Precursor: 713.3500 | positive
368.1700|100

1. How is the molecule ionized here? [2M+Na]+
2. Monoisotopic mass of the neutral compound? 345.1801
3. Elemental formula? C17H23N5O3
4. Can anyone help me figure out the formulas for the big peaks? 368.1700 C17H23N5NaO3+
5. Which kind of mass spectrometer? Bruker timsTOF Pro 2
6. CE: 40 eV
7. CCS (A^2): 276.6
